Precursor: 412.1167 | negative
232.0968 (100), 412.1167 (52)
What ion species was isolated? [M-H]-
Q: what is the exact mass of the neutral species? 413.1255
What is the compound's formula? C20H20ClN5O3
Detected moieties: amide; benzene ring; pyridine; piperidine; aryl chloride
Which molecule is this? N-[(2H-1,3-BENZODIOXOL-5-YL)METHYL]-1-{8-CHLORO-[1,2,4]TRIAZOLO[4,3-A]PYRIDIN-3-YL}PIPERIDINE-3-CARBOXAMIDE
Structure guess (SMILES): N(Cc1ccc2c(c1)OCO2)C(=O)C1CCCN(c2nnc3c(Cl)cccn23)C1
Which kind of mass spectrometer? Orbitrap ID-X
CE: NCE 20
